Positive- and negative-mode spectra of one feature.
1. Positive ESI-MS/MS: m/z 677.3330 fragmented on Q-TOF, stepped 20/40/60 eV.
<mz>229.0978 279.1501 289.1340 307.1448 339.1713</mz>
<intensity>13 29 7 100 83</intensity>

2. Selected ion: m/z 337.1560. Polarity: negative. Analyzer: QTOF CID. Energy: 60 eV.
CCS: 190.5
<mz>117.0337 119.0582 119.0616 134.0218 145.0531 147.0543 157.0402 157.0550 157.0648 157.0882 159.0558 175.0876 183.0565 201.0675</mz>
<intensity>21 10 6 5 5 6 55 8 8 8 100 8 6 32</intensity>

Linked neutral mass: 338.1629 from 677.3330 as [2M+H]+, 338.1633 from 337.1560 as [M-H]-
Formula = C20H22N2O3
Fragments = from the [2M+H]+ precursor, 339.1713 C20H23N2O3+; 307.1448 C19H19N2O2+; 289.1340 C19H17N2O+; 279.1501 C18H19N2O+; 229.0978 C13H13N2O2+
Name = 2-methoxy-N-(2-oxo-2,3,4,5-tetrahydro-1H-1-benzazepin-7-yl)-2-phenylpropanamide
Smiles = COC(C)(C(=O)Nc1ccc2c(c1)CCCC(=O)N2)c1ccccc1
